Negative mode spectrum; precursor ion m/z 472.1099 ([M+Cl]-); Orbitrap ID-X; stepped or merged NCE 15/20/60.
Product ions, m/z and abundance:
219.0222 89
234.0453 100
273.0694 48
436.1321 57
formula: C23H23N3O4S
groups: amide; methoxy; benzene ring; imidazole; thiazole
smiles: CCOc1ccccc1NC(=O)Cc1csc2nc(-c3ccc(OC)c(OC)c3)cn12
name: 2-[6-(3,4-DIMETHOXYPHENYL)IMIDAZO[2,1-B][1,3]THIAZOL-3-YL]-N-(2-ETHOXYPHENYL)ACETAMIDE
